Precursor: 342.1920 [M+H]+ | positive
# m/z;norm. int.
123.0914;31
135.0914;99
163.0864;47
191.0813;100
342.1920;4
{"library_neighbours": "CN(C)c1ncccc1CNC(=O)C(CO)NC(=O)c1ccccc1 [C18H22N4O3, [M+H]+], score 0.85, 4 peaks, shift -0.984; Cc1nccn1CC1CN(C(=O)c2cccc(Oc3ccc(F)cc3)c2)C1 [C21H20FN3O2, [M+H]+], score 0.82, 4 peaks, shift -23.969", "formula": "C18H23N5O2", "precursor_ion": "C18H24N5O2+", "smiles": "c1(N(C)C)ncccc1CNC(=O)C(C)n1nc2c(cc1=O)CCC2", "instrument": "Orbitrap ID-X", "collision_energy": "NCE 30"}
